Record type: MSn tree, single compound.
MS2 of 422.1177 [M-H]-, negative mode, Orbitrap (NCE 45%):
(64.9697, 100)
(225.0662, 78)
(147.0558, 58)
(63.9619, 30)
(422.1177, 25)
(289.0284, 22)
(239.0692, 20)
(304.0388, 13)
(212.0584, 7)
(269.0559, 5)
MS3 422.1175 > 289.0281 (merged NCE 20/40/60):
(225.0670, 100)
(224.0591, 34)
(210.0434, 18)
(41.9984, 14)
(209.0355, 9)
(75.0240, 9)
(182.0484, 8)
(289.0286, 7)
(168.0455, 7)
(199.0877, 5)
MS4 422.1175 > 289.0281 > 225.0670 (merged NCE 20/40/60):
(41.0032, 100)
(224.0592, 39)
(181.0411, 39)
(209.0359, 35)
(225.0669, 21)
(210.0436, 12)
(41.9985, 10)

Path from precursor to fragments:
C22H20N3O4S- -(C9H11N)-> C13H9N2O4S- -(O2S)-> C13H9N2O2-
formula: C22H21N3O4S
smiles: Cc1ccc(CNS(=O)(=O)c2ccc3c(c2)C(=O)N(C)c2ncccc2O3)cc1C
